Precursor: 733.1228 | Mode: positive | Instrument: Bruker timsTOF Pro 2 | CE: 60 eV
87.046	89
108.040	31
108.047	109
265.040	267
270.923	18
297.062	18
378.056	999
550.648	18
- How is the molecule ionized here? [2M+Na]+
- State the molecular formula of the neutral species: C14H17N3O4S2
- Precursor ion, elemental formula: C28H34N6NaO8S4+
- Key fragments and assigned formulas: 108.047 C3H10NOS+
- Proposed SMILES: Cc1nnc(COc2ccccc2S(=O)(=O)N2CC(CO)C2)s1
- Title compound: (1-{2-[(5-methyl-1,3,4-thiadiazol-2-yl)methoxy]benzenesulfonyl}azetidin-3-yl)methanol
